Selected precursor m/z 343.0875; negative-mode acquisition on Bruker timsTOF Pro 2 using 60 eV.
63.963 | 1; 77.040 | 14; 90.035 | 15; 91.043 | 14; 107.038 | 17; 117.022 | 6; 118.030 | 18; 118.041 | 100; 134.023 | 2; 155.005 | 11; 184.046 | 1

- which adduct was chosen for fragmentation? [M-H]-
- Formulas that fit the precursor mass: C16H16N4O3S (+1.4 ppm), C10H22Cl2N6OS (-1.5 ppm), C13H18Cl2N6O (+8.3 ppm); 94 CHNOPSFCl formulas within 10 ppm
- What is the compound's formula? C16H16N4O3S
- Peak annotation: 118.041 C6H4N3-; 118.030 C7H4NO-; 91.043 C6H5N-; 90.035 C6H4N-; 77.040 C6H5-
- Functional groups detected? amide; sulfone; benzene ring
- Structure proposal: CCS(=O)(=O)c1ccc(NC(=O)Cn2nnc3ccccc32)cc1
